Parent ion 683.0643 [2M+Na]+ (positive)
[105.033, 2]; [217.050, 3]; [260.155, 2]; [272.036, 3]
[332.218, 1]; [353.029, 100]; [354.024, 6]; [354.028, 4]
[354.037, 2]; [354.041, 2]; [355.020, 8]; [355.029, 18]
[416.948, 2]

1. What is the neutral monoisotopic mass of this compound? 330.0383
2. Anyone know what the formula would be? C14H10ClF3N2O2
3. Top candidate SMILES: Cc1cc(NC(=O)c2cc(Cl)cc(C(F)(F)F)c2)c[nH]c1=O
4. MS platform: Bruker timsTOF Pro 2
5. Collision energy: stepped 20/40/60 eV
6. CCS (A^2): 267.0
